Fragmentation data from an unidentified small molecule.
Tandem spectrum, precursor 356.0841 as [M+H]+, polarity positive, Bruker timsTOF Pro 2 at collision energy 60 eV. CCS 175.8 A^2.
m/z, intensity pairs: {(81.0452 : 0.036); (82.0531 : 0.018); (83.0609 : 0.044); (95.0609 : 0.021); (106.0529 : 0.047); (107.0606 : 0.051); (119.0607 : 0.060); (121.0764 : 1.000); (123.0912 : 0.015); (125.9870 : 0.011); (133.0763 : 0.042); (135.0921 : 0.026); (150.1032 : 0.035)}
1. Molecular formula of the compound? C15H18ClN3O3S
2. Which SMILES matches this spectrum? COc1ccc(Cl)c(S(=O)(=O)NCC2CCn3ccnc3C2)c1
